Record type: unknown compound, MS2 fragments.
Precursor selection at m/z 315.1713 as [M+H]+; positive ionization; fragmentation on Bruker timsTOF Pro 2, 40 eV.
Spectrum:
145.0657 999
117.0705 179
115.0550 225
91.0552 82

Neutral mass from [M+H]+: 315.1713 - 1.0073 = 314.1640 Da.
formula_candidates=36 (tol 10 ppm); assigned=C18H22N2O3; error=+3.1 ppm; rdbe=9
Peak-by-peak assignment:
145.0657 C10H9O+, loss of C8H14N2O2
117.0705 C9H9+, loss of C9H14N2O3
115.0550 C9H7+, loss of C9H16N2O3
91.0552 C7H7+, loss of C11H16N2O3; benzyl/tropylium
Possible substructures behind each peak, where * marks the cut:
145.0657 *C(=O)c1cccc(C2CC2)c1
117.0705 *c1cccc(C2CC2)c1
115.0550 *c1cccc(C2CC2)c1
Verdict: c1ccc(C2CC2)cc1C(=O)N1CC2COCCC2(C(N)=O)C1 (formula C18H22N2O3).
